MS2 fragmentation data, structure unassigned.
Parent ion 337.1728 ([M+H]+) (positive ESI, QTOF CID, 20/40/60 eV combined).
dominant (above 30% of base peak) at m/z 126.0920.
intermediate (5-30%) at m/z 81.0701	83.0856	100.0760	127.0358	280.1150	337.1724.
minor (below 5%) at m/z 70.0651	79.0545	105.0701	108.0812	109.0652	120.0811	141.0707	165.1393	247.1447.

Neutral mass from [M+H]+: 337.1728 - 1.0073 = 336.1655 Da.
With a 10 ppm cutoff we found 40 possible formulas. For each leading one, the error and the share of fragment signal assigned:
C13H28N4O2S2 +0.5 ppm, 97%
C18H22F2N2O2 +1.8 ppm, 100%
C11H19F3N8O +6.3 ppm, 99%
Equally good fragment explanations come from C18H22F2N2O2 and C11H19F3N8O. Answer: C18H22F2N2O2, with +1.8 ppm error and RDBE 8.
Assigned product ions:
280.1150 C15H16F2NO2+, loss of C3H7N
127.0358 C7H5F2+, loss of C11H18N2O2
126.0920 C7H12NO+, loss of C11H11F2NO
100.0760 C5H10NO+, loss of C13H13F2NO
83.0856 C6H11+, loss of C12H12F2N2O2
81.0701 C6H9+, loss of C12H14F2N2O2
Fragment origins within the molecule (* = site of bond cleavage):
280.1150 *C(=O)C1CCCC(NC(=O)Cc2cc(F)ccc2F)C1
127.0358 *Cc1cc(F)ccc1F
100.0760 *C(*)C(=O)NC1CC1
83.0856 *C1CCCC(*)C1
ID: O=C(Cc1cc(F)ccc1F)NC1CCCC(C(=O)NC2CC2)C1  FORMULA: C18H22F2N2O2
